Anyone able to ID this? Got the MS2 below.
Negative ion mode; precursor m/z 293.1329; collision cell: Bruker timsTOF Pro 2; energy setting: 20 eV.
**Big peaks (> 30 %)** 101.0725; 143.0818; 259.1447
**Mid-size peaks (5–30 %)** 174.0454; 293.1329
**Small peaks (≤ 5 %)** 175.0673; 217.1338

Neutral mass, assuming [M-H]-: 293.1329 + 1.0073 = 294.1402 Da.
Exam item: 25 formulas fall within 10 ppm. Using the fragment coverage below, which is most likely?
C15H22N2O2S -0.1 ppm, 100%
C12H23FN2O3S -4.0 ppm, 99%
C8H19FN8OS +5.2 ppm, 100%
Tied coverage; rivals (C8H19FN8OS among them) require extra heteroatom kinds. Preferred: C15H22N2O2S, -0.1 ppm, RDBE 6.
Fragments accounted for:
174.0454 C6H10N2O2S-, loss of C9H11
143.0818 C6H11N2O2-, loss of C9H10S
101.0725 C4H9N2O-, loss of C11H12OS
Fragment-to-structure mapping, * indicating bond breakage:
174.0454 *SCC(=O)NCCNC(C)=O
143.0818 *CC(=O)NCCNC(C)=O
101.0725 *NCCNC(C)=O
The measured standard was 2-{[(2,5-dimethylphenyl)methyl]sulfanyl}-N-(2-acetamidoethyl)acetamide (C15H22N2O2S), SMILES CC(=O)NCCNC(=O)CSCc1cc(C)ccc1C.
